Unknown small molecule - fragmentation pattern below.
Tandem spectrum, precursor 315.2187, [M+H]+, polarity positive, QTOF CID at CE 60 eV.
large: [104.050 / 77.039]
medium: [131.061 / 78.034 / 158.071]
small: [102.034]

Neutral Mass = 314.2107
Precursor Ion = C18H27N4O+
Fragments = 158.071 C9H8N3+, 104.050 C7H6N+, 77.039 C6H5+
Diagnostic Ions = 77.039 = phenyl
Formula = C18H26N4O
Rdbe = 8
Groups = methoxy, secondary amine, benzene ring
Smiles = O(C)C(CNCc1ccc(-n2cncn2)cc1)C1CCCCC1
Name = (2-cyclohexyl-2-methoxyethyl)({[4-(1H-1,2,4-triazol-1-yl)phenyl]methyl})amine
